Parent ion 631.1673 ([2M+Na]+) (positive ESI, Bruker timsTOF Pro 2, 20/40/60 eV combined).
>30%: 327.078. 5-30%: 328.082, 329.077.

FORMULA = C15H16N2O3S
RDBE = 9
